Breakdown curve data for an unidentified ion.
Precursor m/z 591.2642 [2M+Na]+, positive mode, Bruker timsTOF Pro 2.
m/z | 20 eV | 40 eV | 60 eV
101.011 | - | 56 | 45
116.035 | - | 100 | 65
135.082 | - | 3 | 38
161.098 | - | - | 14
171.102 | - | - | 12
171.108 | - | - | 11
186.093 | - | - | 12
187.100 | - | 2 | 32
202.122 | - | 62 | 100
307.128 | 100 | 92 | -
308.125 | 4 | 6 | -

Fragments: 307.128 C14H16N6NaO+; 171.102 C10H14NNa+; 135.082 C9H11O+
Formula: C14H16N6O
Smiles: COc1ccc(C)cc1CN(C)c1ccc2nnnn2n1
Name: N-[(2-methoxy-5-methylphenyl)methyl]-N-methyl-[1,2,3,4]tetrazolo[1,5-b]pyridazin-6-amine
